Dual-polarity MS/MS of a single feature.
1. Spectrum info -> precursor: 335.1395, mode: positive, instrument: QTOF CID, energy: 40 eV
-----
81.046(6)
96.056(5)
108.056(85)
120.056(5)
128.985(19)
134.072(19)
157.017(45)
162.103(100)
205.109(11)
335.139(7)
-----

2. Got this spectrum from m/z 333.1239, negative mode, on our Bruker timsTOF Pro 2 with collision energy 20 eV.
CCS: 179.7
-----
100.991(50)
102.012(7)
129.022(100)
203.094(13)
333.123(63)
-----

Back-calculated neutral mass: 334.1322 from 335.1395 as [M+H]+, 334.1312 from 333.1239 as [M-H]-.
{"formula": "C15H19ClN6O", "fragments": "from the [M-H]- precursor, 203.094 C10H11N4O-; 129.022 C5H6ClN2-; 100.991 C3H2ClN2-", "smiles": "CCn1ncc(Cl)c1C(=O)NCC1CCCN1c1cccnn1"}
